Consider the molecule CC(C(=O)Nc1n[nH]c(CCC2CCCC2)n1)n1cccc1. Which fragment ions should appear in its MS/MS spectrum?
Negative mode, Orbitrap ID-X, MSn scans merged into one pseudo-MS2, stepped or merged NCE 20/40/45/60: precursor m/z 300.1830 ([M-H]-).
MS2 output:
[179.1300   100 <C9H15N4->; 205.1092   27 <C10H13N4O->; 300.1827   27 <C16H22N5O->; 96.0441   24 <C3H4N4->; 122.0235   17 <C4H2N4O->; 233.1406   11 <C12H17N4O->; 41.0144   4; 41.9984   3 <CNO->; 109.0520   3 <C4H5N4->; 135.0314   2 <C5H3N4O->; 66.0343   2 <C4H4N->]
